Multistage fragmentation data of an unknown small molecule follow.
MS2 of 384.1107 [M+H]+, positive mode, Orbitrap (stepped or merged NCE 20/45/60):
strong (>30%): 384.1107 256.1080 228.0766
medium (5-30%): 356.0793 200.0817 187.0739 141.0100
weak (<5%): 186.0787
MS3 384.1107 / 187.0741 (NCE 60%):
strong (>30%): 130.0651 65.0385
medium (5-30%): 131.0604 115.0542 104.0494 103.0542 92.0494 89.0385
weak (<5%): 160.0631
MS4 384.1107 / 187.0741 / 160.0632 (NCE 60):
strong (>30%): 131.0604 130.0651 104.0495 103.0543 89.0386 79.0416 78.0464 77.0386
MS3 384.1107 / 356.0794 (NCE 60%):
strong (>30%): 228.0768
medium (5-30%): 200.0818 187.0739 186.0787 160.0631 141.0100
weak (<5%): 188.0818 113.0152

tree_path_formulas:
C20H19ClN3O3+, minus C10H10ClO2 gives C10H9N3O+, minus CHN gives C9H8N2O+
C20H19ClN3O3+, minus C2H4 gives C18H15ClN3O3+
formula	C20H18ClN3O3
smiles	CCOc1ccc(-c2cccc(NC(=O)COc3ccc(Cl)cc3)c2)nn1
